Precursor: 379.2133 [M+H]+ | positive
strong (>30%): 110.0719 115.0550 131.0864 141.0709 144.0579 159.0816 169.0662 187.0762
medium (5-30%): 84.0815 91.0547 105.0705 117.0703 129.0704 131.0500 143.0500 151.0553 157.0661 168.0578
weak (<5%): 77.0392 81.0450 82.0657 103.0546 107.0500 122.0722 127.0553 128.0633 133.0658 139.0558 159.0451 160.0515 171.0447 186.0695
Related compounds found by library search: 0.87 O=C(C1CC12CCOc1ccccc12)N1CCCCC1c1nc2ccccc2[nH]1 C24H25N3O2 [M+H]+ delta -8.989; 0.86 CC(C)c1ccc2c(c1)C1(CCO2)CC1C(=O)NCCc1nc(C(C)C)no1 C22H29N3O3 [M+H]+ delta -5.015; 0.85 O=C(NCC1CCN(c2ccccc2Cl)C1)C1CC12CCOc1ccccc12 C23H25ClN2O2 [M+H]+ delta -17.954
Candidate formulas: C22H26N4O2 (+1.2 ppm), C18H31FO7 (+1.7 ppm), C19H30ClF3N2 (+2.8 ppm), C17H24F2N8 (-8.4 ppm), C20H36Cl2O2 (-8.5 ppm); 52 CHNOPSFCl formulas within 10 ppm
Proposed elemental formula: C22H26N4O2
Assigned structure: CN(c1cccnn1)C1CCN(C(=O)C2CC23CCOc2ccccc23)CC1
Which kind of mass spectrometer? Bruker timsTOF Pro 2
Collision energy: 60 eV
Collision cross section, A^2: 184.4
